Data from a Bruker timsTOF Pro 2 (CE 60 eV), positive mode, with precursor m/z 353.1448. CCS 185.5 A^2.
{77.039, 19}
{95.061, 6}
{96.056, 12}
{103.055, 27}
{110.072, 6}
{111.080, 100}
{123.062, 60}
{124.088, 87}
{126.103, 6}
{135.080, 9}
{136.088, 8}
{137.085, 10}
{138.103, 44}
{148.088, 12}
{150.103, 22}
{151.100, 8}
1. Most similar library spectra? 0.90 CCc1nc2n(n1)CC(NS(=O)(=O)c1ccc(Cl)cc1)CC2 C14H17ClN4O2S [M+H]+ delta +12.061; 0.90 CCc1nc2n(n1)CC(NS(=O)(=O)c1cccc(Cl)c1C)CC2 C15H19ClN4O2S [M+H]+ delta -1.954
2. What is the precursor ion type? [M+H]+
3. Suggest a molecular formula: C16H21FN4O2S
4. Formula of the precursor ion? C16H22FN4O2S+
5. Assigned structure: CCc1nc2n(n1)CC(NS(=O)(=O)c1cc(C)c(F)c(C)c1)CC2
6. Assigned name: N-{2-ethyl-5H,6H,7H,8H-[1,2,4]triazolo[1,5-a]pyridin-6-yl}-4-fluoro-3,5-dimethylbenzene-1-sulfonamide
